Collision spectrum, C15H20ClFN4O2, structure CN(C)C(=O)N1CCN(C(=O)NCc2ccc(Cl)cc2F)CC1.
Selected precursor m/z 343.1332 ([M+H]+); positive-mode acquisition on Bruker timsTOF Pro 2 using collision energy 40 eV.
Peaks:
Strong, 30-100%	113.072
Medium, 5-30%	72.045 143.007 158.130 85.077
Weak, 0-5%	71.061
